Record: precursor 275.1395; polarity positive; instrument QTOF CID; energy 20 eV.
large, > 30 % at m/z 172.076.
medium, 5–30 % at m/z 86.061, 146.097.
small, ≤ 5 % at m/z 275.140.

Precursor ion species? [M+H]+
Possible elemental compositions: C7H20ClFN6O2 (+0.7 ppm), C15H18N2O3 (+1.8 ppm), C13H23O4P (-4.3 ppm), C11H22F3O2P (+4.6 ppm); 18 CHNOPSFCl formulas within 10 ppm
Elemental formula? C15H18N2O3
Peak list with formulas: 172.076 C11H10NO+; 146.097 C10H12N+; 86.061 C4H8NO+
m/z 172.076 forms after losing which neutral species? C4H9NO2
What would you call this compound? 4-[(4,5-dimethyl-1H-indol-2-yl)formamido]butanoic acid
Identify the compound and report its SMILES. c1cc2[nH]c(C(=O)NCCCC(=O)O)cc2c(C)c1C
